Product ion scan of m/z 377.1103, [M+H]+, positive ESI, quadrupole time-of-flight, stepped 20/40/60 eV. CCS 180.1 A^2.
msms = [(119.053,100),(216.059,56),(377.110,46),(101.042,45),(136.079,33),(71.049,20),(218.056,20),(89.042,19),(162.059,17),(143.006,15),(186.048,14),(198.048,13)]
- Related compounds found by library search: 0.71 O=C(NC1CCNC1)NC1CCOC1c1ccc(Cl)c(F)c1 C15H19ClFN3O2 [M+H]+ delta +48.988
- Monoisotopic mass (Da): 376.1024
- What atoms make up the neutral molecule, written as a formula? C16H22ClFN2O3S
- Suggested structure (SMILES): CSCC(CCO)NC(=O)NC1CCOC1c1ccc(Cl)c(F)c1
